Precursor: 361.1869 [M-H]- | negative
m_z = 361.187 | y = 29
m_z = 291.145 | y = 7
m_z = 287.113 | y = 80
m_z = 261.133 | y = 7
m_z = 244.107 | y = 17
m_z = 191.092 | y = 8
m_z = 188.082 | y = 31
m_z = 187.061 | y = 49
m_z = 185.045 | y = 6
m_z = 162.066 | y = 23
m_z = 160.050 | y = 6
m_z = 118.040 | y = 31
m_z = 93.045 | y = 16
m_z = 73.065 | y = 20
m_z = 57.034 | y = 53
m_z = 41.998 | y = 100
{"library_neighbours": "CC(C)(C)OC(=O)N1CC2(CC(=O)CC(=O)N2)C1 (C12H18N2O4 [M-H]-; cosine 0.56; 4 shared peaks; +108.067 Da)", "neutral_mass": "362.1954", "formula": "C18H26N4O4", "fragments": "287.113 C14H15N4O3-; 57.034 C3H5O-; 41.998 CNO-", "diagnostic_ions": "41.998 = cyanate", "smiles": "CC(C)C(=O)Nc1ncccc1C(=O)NC1CN(C(=O)OC(C)(C)C)C1", "instrument": "Orbitrap ID-X", "collision_energy": "NCE 20/30/60 merged"}
